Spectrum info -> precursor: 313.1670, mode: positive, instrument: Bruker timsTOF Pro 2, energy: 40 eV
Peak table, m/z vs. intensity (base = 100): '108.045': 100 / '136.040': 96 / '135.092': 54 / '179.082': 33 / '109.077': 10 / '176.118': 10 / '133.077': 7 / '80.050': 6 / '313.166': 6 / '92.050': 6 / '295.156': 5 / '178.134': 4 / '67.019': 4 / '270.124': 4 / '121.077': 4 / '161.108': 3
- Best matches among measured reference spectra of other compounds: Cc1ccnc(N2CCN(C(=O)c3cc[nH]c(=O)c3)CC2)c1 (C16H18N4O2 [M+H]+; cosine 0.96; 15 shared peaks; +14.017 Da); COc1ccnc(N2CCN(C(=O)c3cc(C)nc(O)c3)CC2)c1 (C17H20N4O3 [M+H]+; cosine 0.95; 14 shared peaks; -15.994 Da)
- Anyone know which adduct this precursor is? [M+H]+
- Formula: C17H20N4O2
- Annotate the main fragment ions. 179.082 C9H11N2O2+; 136.040 C7H6NO2+; 135.092 C8H11N2+; 109.077 C6H9N2+; 108.045 C6H6NO+
- Any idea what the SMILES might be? Cc1ccnc(N2CCN(C(=O)c3cc(C)nc(O)c3)CC2)c1
